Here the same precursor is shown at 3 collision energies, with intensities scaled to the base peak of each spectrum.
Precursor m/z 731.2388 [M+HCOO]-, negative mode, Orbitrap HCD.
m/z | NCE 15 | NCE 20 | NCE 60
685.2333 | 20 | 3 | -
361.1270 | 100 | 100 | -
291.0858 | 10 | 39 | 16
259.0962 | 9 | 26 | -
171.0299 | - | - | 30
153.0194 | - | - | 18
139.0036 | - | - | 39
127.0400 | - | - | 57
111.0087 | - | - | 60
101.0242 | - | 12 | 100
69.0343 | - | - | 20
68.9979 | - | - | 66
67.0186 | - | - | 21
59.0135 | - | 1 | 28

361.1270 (C19H21O7-) is most intense at low collision energy but is overtaken by 101.0242 (C4H5O3-) at high collision energy.
Question: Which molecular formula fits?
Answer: C31H42O17
Question: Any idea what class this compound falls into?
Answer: Lipids and lipid-like molecules > Prenol lipids > Terpene glycosides
Question: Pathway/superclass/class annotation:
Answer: Terpenoids; Monoterpenoids; Secoiridoid monoterpenoids
Question: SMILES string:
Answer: CC=C1C(OC2OC(COC3OC(CO)C(O)C(O)C3O)C(O)C(O)C2O)OC=C(C(=O)OC)C1CC(=O)OCCc1ccc(O)cc1
Question: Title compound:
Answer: Excelside b
